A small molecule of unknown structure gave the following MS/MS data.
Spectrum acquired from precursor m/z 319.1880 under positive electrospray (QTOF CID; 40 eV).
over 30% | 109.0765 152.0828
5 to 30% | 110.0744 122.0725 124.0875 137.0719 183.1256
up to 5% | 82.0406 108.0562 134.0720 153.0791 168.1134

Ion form [M+H]+; neutral M computed as 319.1880 - 1.0073 = 318.1807.
The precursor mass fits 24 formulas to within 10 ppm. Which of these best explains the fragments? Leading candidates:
C15H22N6O2 +0.9 ppm, 100%
C12H23FN6O3 -2.7 ppm, 100%
C13H27N4O3P -4.3 ppm, 99%
C15H27FN2O2S +9.4 ppm, 100%
Rather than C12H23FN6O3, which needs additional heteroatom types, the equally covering C15H22N6O2 is selected (+0.9 ppm, RDBE 8).
With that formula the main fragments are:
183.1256 C8H15N4O+, loss of C7H8N2O
152.0828 C7H10N3O+, loss of C8H13N3O
137.0719 C7H9N2O+, loss of C8H14N4O
124.0875 C6H10N3+, loss of C9H13N3O2
122.0725 C6H8N3+, loss of C9H15N3O2
109.0765 C6H9N2+, loss of C9H14N4O2
108.0562 C5H6N3+, loss of C10H17N3O2
Structural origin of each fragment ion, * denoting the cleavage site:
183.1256 *N(C)CC1OCCC1c1ncn[nH]1
152.0828 *CC1OCCC1c1ncn[nH]1
137.0719 *C(=O)Cc1cnn(C)c1C
109.0765 *Cc1cnn(C)c1C
Solution: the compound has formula C15H22N6O2 and SMILES Cc1c(CC(=O)N(C)CC2OCCC2c2ncn[nH]2)cnn1C.
